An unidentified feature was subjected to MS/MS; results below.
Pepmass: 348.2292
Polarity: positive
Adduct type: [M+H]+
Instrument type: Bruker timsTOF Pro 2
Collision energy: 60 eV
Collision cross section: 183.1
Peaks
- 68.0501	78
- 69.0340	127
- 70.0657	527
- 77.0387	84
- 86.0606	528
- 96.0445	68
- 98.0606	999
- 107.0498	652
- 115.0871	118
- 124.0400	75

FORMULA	C19H29N3O3
NAME	N1-{4-[4-(propan-2-yloxy)phenyl]butan-2-yl}pyrrolidine-1,3-dicarboxamide
SMILES	CC(CCc1ccc(OC(C)C)cc1)NC(=O)N1CCC(C(N)=O)C1
